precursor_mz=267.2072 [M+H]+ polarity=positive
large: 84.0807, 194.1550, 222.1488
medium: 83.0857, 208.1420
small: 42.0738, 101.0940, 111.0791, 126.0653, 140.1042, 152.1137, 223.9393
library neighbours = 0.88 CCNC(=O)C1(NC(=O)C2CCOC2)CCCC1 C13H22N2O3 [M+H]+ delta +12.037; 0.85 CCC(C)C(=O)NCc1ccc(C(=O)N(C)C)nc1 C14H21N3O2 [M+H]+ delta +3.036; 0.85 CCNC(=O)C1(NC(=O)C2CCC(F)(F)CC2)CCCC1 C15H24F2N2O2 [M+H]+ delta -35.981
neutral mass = 266.1994
candidate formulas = C15H26N2O2 (+1.9 ppm), C12H27FN2O3 (-2.4 ppm), C10H27ClN6 (+5.1 ppm), C8H23FN8O (+7.7 ppm); 5 CHNOPSFCl formulas within 10 ppm
formula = C15H26N2O2
smiles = CCNC(=O)C1(NC(=O)C2CCCCC2)CCCC1
name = N-[1-(ethylcarbamoyl)cyclopentyl]cyclohexanecarboxamide
instrument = Bruker timsTOF Pro 2
collision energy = 20/40/60 eV combined
ccs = 236.8
